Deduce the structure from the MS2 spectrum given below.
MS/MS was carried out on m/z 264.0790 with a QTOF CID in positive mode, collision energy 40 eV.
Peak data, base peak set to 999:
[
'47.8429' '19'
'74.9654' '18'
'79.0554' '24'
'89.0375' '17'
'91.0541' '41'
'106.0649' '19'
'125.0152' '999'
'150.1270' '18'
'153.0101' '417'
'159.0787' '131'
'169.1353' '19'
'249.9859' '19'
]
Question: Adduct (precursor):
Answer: [M+H-H2O]+
Question: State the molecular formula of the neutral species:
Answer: C14H16ClNO3
Question: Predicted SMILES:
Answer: Cc1c(Cl)cccc1C(=O)NCC1(C(=O)O)CCC1
Question: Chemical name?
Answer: 1-{[(3-chloro-2-methylphenyl)formamido]methyl}cyclobutane-1-carboxylic acid
